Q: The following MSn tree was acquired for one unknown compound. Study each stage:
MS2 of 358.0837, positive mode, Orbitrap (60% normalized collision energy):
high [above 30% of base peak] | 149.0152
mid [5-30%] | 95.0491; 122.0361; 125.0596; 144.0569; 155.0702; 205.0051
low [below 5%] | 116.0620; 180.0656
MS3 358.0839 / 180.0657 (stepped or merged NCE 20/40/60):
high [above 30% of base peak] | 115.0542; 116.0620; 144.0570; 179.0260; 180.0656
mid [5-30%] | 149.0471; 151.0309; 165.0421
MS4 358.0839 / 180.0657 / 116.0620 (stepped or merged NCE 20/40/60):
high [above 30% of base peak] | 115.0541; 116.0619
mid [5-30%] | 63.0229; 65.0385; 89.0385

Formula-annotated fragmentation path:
C19H17ClNO4+, minus C10H7ClO gives C9H10NO3+, minus H2NO3 gives C9H8+
adduct	[M+H]+
formula	C19H16ClNO4
smiles	COc1cc(NC(=O)c2ccc(-c3ccc(Cl)cc3)o2)cc(OC)c1
